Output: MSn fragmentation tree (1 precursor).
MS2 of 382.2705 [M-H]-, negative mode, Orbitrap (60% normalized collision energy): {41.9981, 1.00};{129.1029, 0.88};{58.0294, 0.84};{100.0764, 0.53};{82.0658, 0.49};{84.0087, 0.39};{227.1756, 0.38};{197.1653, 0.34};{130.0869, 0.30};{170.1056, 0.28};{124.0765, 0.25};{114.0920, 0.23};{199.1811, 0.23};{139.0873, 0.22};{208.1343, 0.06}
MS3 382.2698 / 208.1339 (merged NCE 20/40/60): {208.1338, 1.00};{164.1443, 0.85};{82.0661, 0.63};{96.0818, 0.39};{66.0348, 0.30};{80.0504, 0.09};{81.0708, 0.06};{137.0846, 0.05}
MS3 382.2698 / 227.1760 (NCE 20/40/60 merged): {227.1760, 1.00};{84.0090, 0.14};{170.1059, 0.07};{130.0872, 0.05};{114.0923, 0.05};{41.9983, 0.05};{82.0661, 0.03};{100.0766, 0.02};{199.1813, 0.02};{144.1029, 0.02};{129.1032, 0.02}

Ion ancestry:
C20H36N3O4-, minus C8H18N2O2 gives C12H18NO2-
C20H36N3O4-, minus C8H13NO2 gives C12H23N2O2-
1. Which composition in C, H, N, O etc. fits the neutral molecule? C20H37N3O4
2. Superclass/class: Carboxylic acids and derivatives / Amino acids, peptides, and analogues
3. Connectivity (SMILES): CCCCC(C=O)NC(=O)C(CC(C)C)NC(=O)C(CC(C)C)NC(C)=O
4. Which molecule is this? Calpain inhibitor I
